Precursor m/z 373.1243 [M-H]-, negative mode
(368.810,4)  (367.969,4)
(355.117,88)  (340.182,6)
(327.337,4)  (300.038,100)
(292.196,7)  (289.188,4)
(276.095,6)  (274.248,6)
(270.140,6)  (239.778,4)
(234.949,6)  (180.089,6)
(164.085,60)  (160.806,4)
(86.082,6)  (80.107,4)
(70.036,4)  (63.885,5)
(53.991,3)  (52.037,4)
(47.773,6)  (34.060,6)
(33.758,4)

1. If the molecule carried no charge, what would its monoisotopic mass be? 374.1300
2. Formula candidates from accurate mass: C16H23FN2O5S (+1.1 ppm), C18H25Cl2FN2O (-3.3 ppm), C14H28FO6PS (-3.3 ppm), C19H22N2O4S (+4.1 ppm); 118 CHNOPSFCl formulas within 10 ppm
3. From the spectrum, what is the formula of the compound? C19H22N2O4S
4. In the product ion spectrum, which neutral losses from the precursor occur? H2O (water) to 355.117
5. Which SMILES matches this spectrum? Cc1cc(CNC(=O)C2(O)CCc3ccccc3C2)ccc1S(N)(=O)=O
6. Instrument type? Bruker timsTOF Pro 2
7. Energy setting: 20 eV
8. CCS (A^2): 195.4
